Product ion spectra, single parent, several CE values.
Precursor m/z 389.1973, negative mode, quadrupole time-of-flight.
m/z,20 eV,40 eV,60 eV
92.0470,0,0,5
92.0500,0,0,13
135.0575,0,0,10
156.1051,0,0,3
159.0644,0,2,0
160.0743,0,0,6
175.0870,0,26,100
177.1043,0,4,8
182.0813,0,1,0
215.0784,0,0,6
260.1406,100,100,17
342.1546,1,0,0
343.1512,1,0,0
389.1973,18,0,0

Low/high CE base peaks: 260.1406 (C14H18N3O2-) / 175.0870 (C10H11N2O-).
{"adduct": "[M-H]-", "formula": "C23H26N4O2", "smiles": "CCN(CC(=O)Nc1cccc(C(=O)NC2CC2)c1)Cc1ccc2[nH]ccc2c1"}
